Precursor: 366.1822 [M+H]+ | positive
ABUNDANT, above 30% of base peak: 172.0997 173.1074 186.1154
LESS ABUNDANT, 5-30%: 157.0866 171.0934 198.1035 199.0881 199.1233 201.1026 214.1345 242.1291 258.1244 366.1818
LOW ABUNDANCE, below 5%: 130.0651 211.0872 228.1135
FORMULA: C21H23N3O3
PRECURSOR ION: C21H24N3O3+
FRAGMENTS: 242.1291 C14H16N3O+, 199.1233 C13H15N2+, 186.1154 C12H14N2+, 173.1074 C11H13N2+, 172.0997 C11H12N2+
SMILES: Cc1ccc(C2COCCN2C(=O)c2cc(N(C)C)nc3ccccc23)o1
NAME: N,N-dimethyl-4-[3-(5-methylfuran-2-yl)morpholine-4-carbonyl]quinolin-2-amine
INSTRUMENT: Bruker timsTOF Pro 2
COLLISION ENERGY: 40 eV
CCS: 188.7
